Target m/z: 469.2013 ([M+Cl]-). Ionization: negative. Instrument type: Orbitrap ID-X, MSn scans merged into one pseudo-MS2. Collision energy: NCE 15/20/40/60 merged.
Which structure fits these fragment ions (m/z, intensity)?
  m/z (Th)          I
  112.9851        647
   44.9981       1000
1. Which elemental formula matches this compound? C25H30N4O3
2. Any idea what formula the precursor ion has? C25H30ClN4O3-
3. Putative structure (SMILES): C1CN(CC(=O)NCc2cccc(OC)c2)CCC12N=C(c1ccc(C)c(C)c1)C(=O)N2
